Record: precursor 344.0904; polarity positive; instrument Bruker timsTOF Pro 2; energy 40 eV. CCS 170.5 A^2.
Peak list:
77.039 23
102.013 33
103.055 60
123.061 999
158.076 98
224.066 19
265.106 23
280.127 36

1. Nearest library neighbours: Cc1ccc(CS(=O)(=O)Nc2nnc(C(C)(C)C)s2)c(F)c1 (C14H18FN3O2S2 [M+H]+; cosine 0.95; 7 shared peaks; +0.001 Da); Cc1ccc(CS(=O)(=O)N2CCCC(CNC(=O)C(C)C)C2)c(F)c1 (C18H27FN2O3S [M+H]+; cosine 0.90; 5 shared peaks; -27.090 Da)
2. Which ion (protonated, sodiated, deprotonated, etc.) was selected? [M+H]+
3. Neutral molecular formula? C14H18FN3O2S2
4. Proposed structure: Cc1ccc(CS(=O)(=O)Nc2nnc(C(C)(C)C)s2)cc1F
